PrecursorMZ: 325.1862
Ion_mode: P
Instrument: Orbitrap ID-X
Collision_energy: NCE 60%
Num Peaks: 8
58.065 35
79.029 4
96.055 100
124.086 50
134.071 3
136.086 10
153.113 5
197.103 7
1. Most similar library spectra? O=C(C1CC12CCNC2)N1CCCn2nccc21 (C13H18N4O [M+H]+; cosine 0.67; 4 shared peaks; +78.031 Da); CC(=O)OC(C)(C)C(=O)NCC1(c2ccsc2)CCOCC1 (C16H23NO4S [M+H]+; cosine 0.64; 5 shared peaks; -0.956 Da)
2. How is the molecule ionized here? [M+H]+
3. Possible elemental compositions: C10H25ClN8O2 (+0.1 ppm), C15H24N4O4 (-2.6 ppm), C14H27F2N2O2P (+3.4 ppm), C15H30ClFN2S (-4.0 ppm); 12 CHNOPSFCl formulas within 5 ppm
4. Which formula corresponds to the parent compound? C15H24N4O4
5. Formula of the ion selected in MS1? C15H25N4O4+
6. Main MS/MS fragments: 197.103 C8H13N4O2+, 136.086 C7H10N3+, 124.086 C6H10N3+, 96.055 C4H6N3+, 58.065 C3H8N+
7. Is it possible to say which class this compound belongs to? Organoheterocyclic compounds > Pyrrolopyrazoles
8. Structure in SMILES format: CCOC(=O)n1nc(N)c2c1C(C)(C)N(C(=O)OC(C)(C)C)C2
